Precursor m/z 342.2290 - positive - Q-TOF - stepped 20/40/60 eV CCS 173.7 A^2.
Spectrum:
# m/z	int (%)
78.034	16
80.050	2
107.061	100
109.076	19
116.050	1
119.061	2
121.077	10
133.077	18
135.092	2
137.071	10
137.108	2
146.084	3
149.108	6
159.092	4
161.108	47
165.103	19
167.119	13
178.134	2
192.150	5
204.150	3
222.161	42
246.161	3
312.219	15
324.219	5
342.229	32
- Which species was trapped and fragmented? [M+H]+
- Candidate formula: C19H27N5O
- Elucidated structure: Cc1nn(C)cc1C1OCCC1NC1CCN(c2ccccn2)CC1
- State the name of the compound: N-[(2R,3S)-2-(1,3-dimethyl-1H-pyrazol-4-yl)oxolan-3-yl]-1-(pyridin-2-yl)piperidin-4-amine
